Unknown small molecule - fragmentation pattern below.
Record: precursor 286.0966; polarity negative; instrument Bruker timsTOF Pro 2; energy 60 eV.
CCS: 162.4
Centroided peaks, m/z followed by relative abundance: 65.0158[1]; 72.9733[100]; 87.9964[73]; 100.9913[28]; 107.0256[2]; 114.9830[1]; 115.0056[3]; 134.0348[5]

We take [M-H]-, so the intact neutral weighs 286.0966 + 1.0073 = 287.1039 Da.
Of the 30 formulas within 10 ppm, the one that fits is C12H18ClN3O3 (+0.7 ppm, RDBE 5).
With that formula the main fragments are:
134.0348 C6H4N3O-, loss of C6H13ClO2
115.0056 C4H4ClN2-, loss of C8H13NO3
100.9913 C3H2ClN2-, loss of C9H15NO3
The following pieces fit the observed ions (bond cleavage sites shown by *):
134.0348 *c1cnn(C)c1C(=O)N(*)C
115.0056 *c1c(Cl)cnn1C
100.9913 *c1c(Cl)cnn1*
The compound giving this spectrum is (2S)-2-[1-(4-chloro-1-methyl-1H-pyrazol-5-yl)-N-methylformamido]-4-methylpentanoic acid, C12H18ClN3O3, SMILES CC(C)CC(C(=O)O)N(C)C(=O)c1c(Cl)cnn1C.
